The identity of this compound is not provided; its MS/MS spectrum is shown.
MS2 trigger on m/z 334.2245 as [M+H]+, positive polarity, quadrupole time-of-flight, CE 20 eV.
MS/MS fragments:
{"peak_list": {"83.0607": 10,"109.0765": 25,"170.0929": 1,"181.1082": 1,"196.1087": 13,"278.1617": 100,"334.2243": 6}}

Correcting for [M+H]+, the parent compound comes out at 334.2245 - 1.0073 = 333.2172 Da.
Mass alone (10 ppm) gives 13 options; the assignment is C17H27N5O2, error +2.2 ppm, RDBE 7.
Breaking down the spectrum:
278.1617 C13H20N5O2+, loss of butene (C4H8)
196.1087 C9H14N3O2+, loss of C8H14N2
109.0765 C6H9N2+, loss of C11H19N3O2
83.0607 C4H7N2+, loss of C13H21N3O2
Fragmentation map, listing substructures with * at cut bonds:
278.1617 *n1cc(C(C)NC(=O)NCc2c(C)noc2C)c(C)n1
196.1087 *C(C)NC(=O)NCc1c(C)noc1C
109.0765 *C(C)c1cn(*)nc1C
83.0607 *c1cn(*)nc1C
Name: 1-[1-(1-tert-butyl-3-methyl-1H-pyrazol-4-yl)ethyl]-3-[(3,5-dimethyl-1,2-oxazol-4-yl)methyl]urea; Formula: C17H27N5O2; SMILES: Cc1nn(C(C)(C)C)cc1C(C)NC(=O)NCc1c(C)noc1C
